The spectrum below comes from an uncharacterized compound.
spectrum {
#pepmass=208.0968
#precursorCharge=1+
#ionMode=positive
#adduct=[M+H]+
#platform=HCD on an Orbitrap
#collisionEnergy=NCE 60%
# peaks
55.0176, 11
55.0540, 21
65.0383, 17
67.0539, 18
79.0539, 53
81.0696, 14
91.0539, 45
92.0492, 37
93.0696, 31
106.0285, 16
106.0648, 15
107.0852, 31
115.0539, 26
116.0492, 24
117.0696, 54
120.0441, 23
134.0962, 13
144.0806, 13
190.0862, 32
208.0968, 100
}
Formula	C11H13NO3
Smiles	O=C(O)c1cc2c([nH]c1=O)CCCCC2
